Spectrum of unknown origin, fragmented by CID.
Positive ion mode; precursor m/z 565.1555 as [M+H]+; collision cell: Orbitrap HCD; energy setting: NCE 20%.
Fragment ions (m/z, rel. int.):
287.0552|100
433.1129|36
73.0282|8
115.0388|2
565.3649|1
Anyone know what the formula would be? C26H28O14. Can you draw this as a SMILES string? CC1OC(Oc2cc(O)c3c(=O)c(OC4OCC(O)C(O)C4O)c(-c4ccc(O)cc4)oc3c2)C(O)C(O)C1O. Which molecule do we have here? Kaenpferol 3-xyloside 7-rhamnoside. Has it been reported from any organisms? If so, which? Vicia faba, Lotus tenuis, Lotus hirsutus, Lotus edulis.
